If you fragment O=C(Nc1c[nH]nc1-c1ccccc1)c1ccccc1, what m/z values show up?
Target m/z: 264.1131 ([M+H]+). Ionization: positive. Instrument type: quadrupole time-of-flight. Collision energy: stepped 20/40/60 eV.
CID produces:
**major** 77.040; 105.034; 264.114
**minor** 168.056; 186.067; 246.102
